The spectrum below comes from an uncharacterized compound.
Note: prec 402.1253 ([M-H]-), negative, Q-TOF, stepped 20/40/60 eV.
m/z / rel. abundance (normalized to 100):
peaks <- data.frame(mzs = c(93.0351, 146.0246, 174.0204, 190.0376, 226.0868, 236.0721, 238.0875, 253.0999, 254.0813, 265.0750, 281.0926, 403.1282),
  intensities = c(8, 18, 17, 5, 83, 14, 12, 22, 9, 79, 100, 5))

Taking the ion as [M-H]-, the neutral mass is 402.1253 + 1.0073 = 403.1326 Da.
Of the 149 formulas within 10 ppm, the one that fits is C23H18FN3O3 (-1.6 ppm, RDBE 16).
Product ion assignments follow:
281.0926 C16H13N2O3-, loss of C7H4FN
238.0875 C15H12NO2-, loss of C8H5FN2O
236.0721 C15H10NO2-, loss of C8H7FN2O
226.0868 C14H12NO2-, loss of C9H5FN2O
146.0246 C8H4NO2-, loss of C15H13FN2O
For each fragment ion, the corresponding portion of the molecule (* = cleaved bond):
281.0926 *C(=O)c1cccc(OCc2nc(-c3ccc(*)cc3)no2)c1
238.0875 *COc1cccc(C(=O)NCc2ccccc2)c1
226.0868 *Oc1cccc(C(=O)NCc2ccccc2)c1
The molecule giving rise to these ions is c1(CNC(=O)c2cccc(OCc3nc(-c4ccc(F)cc4)no3)c2)ccccc1 (C23H18FN3O3).
